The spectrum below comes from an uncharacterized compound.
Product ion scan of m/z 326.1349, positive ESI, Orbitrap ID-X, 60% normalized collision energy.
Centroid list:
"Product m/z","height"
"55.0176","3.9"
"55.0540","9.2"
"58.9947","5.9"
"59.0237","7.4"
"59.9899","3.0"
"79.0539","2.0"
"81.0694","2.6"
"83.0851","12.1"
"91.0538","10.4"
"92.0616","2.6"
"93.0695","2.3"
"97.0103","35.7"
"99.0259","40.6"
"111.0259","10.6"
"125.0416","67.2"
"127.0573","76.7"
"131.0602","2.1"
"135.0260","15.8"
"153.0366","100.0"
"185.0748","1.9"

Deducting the [M+H]+ adduct from the precursor gives 326.1349 - 1.0073 = 325.1276 Da.
Against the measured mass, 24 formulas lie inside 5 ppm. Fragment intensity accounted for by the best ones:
C12H21F2N3O3S +1.4 ppm, 96%
C15H23N3OS2 -1.9 ppm, 100%
C17H24ClNOS +2.8 ppm, 97%
C16H24NO2PS +3.3 ppm, 97%
C15H20FN3O2S +4.9 ppm, 100%
Tie-break: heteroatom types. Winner C15H23N3OS2 (-1.9 ppm, RDBE 6); runner-up C15H20FN3O2S needs more element kinds.
Annotated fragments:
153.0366 C8H9OS+, loss of C7H15N3S
127.0573 C7H11S+, loss of C8H13N3OS
125.0416 C7H9S+, loss of C8H15N3OS
99.0259 C5H7S+, loss of C10H17N3OS
97.0103 C5H5S+, loss of C10H19N3OS
Which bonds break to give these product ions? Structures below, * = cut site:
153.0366 *C(=O)c1csc(C)c1CC
127.0573 *c1csc(C)c1CC
125.0416 *c1csc(C)c1CC
99.0259 *c1csc(C)c1*
The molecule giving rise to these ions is c1(CC)c(C(=O)NNC(=S)NC2CCCCC2)csc1C (C15H23N3OS2).
